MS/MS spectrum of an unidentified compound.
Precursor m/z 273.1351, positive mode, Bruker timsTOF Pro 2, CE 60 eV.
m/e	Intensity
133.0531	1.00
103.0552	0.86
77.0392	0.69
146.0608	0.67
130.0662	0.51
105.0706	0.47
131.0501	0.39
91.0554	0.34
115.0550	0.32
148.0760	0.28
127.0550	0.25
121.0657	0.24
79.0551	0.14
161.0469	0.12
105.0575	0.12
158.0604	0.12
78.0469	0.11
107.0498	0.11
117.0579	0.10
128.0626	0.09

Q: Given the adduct [M+H]+, what is the neutral mass? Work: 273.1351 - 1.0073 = 272.1278 Da.
Searched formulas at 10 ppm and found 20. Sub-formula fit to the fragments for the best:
C14H16N4O2 +1.8 ppm, 100%
C11H17FN4O3 -2.4 ppm, 66%
C12H21N2O3P -4.2 ppm, 67%
C9H17ClN8 +5.0 ppm, 81%
Looks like C14H16N4O2 is the answer: fragments fit, +1.8 ppm, RDBE 9.
Subformula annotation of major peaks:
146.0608 C9H8NO+, loss of C5H9N3O
133.0531 C6H5N4+, loss of C8H12O2
130.0662 C9H8N+, loss of C5H9N3O2
103.0552 C8H7+, loss of C6H10N4O2
77.0392 C6H5+, loss of C8H12N4O2; phenyl
Conclusion: 2-(1-ethyl-1H-1,2,3-triazole-5-carbonyl)-1,2,3,4-tetrahydroisoquinolin-7-ol, C14H16N4O2, CCn1nncc1C(=O)N1CCc2ccc(O)cc2C1.
